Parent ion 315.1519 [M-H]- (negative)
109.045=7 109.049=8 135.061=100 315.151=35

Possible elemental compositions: C10H23ClF2N6O (+0.6 ppm), C18H21FN2O2 (+1.5 ppm), C12H27Cl2FN4 (-1.6 ppm), C14H27ClF2O3 (-7.9 ppm); 35 CHNOPSFCl formulas within 10 ppm. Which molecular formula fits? C18H21FN2O2. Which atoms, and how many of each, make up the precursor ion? C18H20FN2O2-. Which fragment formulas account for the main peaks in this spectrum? 135.061 C9H8F-. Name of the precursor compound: N-[(1-cyclopropyl-5-oxopyrrolidin-3-yl)methyl]-4-(3-fluorophenyl)but-3-enamide. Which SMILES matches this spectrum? O=C(CC=Cc1cccc(F)c1)NCC1CC(=O)N(C2CC2)C1. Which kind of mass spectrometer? Bruker timsTOF Pro 2. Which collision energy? 20 eV. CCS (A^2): 185.5.
